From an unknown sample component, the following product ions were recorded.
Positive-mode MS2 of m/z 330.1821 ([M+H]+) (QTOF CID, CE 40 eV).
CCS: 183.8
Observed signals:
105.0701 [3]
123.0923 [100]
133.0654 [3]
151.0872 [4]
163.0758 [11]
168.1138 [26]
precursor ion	C18H24N3O3+
formula	C18H23N3O3
smiles	Cc1nn(C)c(C)c1CC(=O)NC(C)(C)c1ccc2c(c1)OCO2
